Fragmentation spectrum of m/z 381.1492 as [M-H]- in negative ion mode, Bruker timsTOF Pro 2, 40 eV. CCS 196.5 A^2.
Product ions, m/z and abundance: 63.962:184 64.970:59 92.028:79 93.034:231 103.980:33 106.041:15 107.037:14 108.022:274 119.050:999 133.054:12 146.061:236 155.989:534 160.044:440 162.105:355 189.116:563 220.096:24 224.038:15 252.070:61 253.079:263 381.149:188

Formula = C18H26N2O5S
Fragments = 189.116 C12H15NO-, 160.044 C6H10NO2S-, 155.989 C6H4O3S-, 146.061 C9H8NO-, 119.050 C8H7O-, 108.022 C6H4O2-, 93.034 C6H5O-, 63.962 O2S-
Smiles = C1CCCC(NS(=O)(=O)c2ccc(OCC(=O)N3CCOCC3)cc2)C1
